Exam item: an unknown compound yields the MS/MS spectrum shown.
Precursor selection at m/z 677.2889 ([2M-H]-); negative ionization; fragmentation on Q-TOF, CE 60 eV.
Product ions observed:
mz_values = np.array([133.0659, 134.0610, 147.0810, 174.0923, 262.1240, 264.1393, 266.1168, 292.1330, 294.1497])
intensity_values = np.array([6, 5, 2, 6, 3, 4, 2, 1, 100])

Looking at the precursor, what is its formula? C40H41N2O8-. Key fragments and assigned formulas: 294.1497 C19H20NO2-, 174.0923 C11H12NO-, 133.0659 C9H9O-. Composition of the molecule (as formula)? C20H21NO4. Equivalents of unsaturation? 11. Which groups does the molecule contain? carboxylic acid; amide; methoxy; benzene ring. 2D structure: COc1ccc2c(c1)N(C(=O)c1cccc(CC(=O)O)c1)CCCC2.
